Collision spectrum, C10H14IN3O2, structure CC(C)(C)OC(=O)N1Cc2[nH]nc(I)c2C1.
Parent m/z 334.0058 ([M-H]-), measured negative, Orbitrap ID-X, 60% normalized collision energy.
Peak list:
41.9980[5](CNO-)  126.9046[100](I-)  205.9345[4](C4H3IN2-)  206.9423[2](C4H4IN2-)  233.9535[19](C5H5IN3-)
